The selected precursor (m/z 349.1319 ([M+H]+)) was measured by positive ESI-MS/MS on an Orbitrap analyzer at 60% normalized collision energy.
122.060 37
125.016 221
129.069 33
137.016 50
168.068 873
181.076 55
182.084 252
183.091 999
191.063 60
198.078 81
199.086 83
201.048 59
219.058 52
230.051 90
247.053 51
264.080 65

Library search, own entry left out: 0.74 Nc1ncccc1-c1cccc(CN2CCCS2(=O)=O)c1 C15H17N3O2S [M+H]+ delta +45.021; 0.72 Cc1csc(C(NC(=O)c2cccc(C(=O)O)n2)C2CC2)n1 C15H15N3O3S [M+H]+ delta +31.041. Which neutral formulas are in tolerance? C10H23Cl2FN6O2 (+0.8 ppm), C11H20F4N4O2S (+0.9 ppm), C16H20N4O3S (-2.8 ppm), C14H14F2N8O (-3.6 ppm), C16H25FO3S2 (+4.9 ppm); 44 CHNOPSFCl formulas within 5 ppm. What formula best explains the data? C16H20N4O3S. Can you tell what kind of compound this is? Pyridines and derivatives / Pyridinesulfonamides. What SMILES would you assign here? Cc1cccc(Nc2ccncc2S(=O)(=O)NC(=O)NC(C)C)c1. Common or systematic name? Torasemide.
